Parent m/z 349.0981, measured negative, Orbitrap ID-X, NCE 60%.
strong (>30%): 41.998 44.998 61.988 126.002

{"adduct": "[M+HCOO]-", "neutral_mass": "304.0994", "formula": "C14H16N4O2S", "smiles": "NC(=O)c1ccc(C(=O)N2CCC(c3ncc[nH]3)CC2)s1", "name": "5-[4-(1H-imidazol-2-yl)piperidine-1-carbonyl]thiophene-2-carboxamide"}
